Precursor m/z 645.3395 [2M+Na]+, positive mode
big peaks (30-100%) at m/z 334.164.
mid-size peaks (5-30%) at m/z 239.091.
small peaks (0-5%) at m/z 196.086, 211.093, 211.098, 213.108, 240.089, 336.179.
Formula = C17H21N5O
Fragments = 334.164 C17H21N5NaO+, 239.091 C11H12N4NaO+
Smiles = c1cc(-c2noc(C34CCC3CNC4)n2)ncc1N1CCCC1
Instrument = Bruker timsTOF Pro 2
Collision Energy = 60 eV
Ccs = 260.5
